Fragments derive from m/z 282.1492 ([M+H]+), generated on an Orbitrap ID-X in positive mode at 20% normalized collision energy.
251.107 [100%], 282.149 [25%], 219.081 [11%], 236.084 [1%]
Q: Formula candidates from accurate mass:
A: C10H21ClFN5O (+0.2 ppm), C11H19N7S (-1.2 ppm), C18H19NO2 (+1.2 ppm), C12H25Cl2N3 (-2.2 ppm), C8H17F2N7O2 (+2.6 ppm); 10 CHNOPSFCl formulas within 5 ppm
Q: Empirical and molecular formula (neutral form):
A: C18H19NO2
Q: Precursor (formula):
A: C18H20NO2+
Q: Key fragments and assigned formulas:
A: 251.107 C17H15O2+, 219.081 C16H11O+
Q: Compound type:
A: Aporphines
Q: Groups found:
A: phenol, methoxy, tertiary amine, benzene ring
Q: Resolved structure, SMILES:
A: COc1cc2c3c(c1O)-c1ccccc1CC3N(C)CC2
Q: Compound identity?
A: (-)-Lirinidine
Q: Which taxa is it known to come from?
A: Liriodendron tulipifera, Annona purpurea, Nelumbo nucifera, Annona squamosa
